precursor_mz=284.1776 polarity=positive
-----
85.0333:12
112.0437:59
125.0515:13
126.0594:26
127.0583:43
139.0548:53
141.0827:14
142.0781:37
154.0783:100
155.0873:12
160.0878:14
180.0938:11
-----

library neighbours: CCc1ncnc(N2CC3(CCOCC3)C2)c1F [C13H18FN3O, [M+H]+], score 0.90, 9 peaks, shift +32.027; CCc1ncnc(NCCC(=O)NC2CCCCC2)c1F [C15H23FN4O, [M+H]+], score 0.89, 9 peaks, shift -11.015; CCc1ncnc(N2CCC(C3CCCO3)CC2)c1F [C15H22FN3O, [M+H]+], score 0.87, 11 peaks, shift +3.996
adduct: [M+H]+
formula: C14H22FN3O2
fragments: 154.0783 C7H9FN3+; 142.0781 C6H9FN3+; 112.0437 C5H5FN2+
smiles: CCc1ncnc(N2CC(COC)OC(C)(C)C2)c1F
instrument: Bruker timsTOF Pro 2
collision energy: 60 eV
ccs: 167.1
